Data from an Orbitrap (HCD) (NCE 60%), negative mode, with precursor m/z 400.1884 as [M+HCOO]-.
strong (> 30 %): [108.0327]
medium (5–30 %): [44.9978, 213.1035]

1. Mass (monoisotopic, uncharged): 355.1896
2. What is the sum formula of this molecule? C20H25N3O3
3. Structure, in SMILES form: O=C(Nc1ccc(Oc2cccc(C)c2C)nc1)NC1(C)CCOCC1
